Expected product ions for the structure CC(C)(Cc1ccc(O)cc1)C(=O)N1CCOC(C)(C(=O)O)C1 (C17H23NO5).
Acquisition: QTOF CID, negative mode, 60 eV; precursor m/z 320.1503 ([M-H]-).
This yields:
82.0660(33) = C5H8N-
93.0352(38) = C6H5O-
106.0413(147) = C7H6O-
107.0499(106) = C7H7O-
112.0752(44) = C6H10NO-
144.0662(1000) = C6H10NO3-
175.0799(34)
CCS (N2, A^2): 179.5
